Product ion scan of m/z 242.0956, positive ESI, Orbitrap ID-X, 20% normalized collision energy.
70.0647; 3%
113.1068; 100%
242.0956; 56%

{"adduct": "[M+H]+", "neutral_mass": "241.0885", "formula": "C10H15N3O2S", "fragments": "113.1068 C6H13N2+, 70.0647 C4H8N+", "smiles": "CN1CCN(Cc2nc(C(=O)O)cs2)CC1"}
